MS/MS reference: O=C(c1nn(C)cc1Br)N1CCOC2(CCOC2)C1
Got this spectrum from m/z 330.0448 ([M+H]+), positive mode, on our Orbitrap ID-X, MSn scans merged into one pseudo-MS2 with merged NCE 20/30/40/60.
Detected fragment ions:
m/e,Int.,annotation
42.0339,4,C2H4N+
55.0541,17,C4H7+
80.0368,15,C4H4N2+
83.0489,100,C5H7O+
107.0477,4,C5H5N3+
185.9661,15,C5H5BrN3+
186.9501,56,C5H4BrN2O+
204.9607,37,
229.9925,21,C7H9BrN3O+
230.9765,9,C7H8BrN2O2+
260.0029,8,C8H11BrN3O2+
330.0446,15,C12H17BrN3O3+
